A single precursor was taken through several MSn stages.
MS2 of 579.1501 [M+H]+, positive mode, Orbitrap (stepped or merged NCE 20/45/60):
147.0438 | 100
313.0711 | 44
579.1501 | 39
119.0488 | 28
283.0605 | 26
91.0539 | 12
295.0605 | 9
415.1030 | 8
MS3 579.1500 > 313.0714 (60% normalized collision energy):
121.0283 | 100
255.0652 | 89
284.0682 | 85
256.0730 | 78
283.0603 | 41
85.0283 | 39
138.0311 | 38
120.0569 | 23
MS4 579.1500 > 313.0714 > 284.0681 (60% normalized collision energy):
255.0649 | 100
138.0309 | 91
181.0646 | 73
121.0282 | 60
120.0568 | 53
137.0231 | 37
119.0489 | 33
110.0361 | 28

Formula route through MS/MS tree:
C30H27O12+ -(C13H14O6)-> C17H13O6+ -(CHO)-> C16H12O5+
1. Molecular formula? C30H26O12
2. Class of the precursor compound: Phenylpropanoids and polyketides / Flavonoids
3. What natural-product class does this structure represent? Shikimates and Phenylpropanoids / Flavonoids
4. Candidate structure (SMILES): O=C(C=Cc1ccc(O)cc1)OC1C(c2c(O)cc(O)c3c(=O)cc(-c4ccc(O)cc4)oc23)OC(CO)C(O)C1O
5. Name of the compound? Vitexin 2''-O-p-coumarate
